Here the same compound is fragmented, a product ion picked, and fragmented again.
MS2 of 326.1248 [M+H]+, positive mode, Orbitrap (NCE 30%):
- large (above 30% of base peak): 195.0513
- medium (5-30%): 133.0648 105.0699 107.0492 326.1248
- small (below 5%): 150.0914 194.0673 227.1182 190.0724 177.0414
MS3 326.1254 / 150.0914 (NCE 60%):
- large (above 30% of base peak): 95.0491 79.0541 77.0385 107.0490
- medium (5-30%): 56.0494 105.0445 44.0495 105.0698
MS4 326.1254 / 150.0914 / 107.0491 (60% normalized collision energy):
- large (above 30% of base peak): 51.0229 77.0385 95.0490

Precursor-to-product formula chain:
C16H16N5O3+, minus C7H4N4O2 gives C9H12NO+, minus C2H5N gives C7H7O+
1. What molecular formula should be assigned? C16H15N5O3
2. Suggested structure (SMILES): Cn1cnc2c(C(=O)N3CC(Oc4ccccc4)C3)[nH]nc2c1=O
